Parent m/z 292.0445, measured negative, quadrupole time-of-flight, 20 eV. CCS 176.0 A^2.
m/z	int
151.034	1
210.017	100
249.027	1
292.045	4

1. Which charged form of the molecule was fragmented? [M-H]-
2. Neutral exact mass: 293.0517
3. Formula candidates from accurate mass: C10H11N7S2 (+0.1 ppm), C17H11NO2S (+2.5 ppm), C9H15F4NOS2 (-4.6 ppm), C8H18Cl2FN3OS (-4.7 ppm), C11H14Cl2FN3O (+6.8 ppm); 50 CHNOPSFCl formulas within 10 ppm
4. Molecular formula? C10H11N7S2
5. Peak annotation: 210.017 C8H8N3S2-
6. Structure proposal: Cc1sc2nc(SCc3nnn[nH]3)nc(N)c2c1C
